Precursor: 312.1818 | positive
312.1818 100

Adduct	[M+H]+
Neutral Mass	311.1746
Formula	C17H21N5O
Instrument	Orbitrap ID-X
Collision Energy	NCE 20%
